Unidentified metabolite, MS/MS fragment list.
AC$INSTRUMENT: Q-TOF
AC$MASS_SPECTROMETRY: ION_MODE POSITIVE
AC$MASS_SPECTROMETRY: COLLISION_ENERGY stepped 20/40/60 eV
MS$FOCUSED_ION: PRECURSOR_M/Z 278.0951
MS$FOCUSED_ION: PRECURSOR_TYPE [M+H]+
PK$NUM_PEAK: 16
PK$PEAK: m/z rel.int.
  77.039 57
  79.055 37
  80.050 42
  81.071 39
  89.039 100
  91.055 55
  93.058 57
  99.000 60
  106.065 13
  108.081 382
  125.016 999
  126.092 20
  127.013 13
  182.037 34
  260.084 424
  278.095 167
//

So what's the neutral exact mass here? 277.0870
Dominant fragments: 260.084 C15H15ClNO+; 125.016 C7H6Cl+; 108.081 C7H10N+; 93.058 C6H7N+; 89.039 C7H5+
m/z 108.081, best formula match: C7H10N+
Which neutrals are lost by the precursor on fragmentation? H2O (water) to 260.084
Which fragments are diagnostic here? 125.016 = chlorobenzyl, 91.055 = benzyl/tropylium, 77.039 = phenyl
Deduce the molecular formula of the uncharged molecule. C15H16ClNO2
Elucidated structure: C#CC1(O)CCN(C(=O)Cc2ccc(Cl)cc2)CC1
Compound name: 2-(4-chlorophenyl)-1-(4-ethynyl-4-hydroxypiperidin-1-yl)ethan-1-one
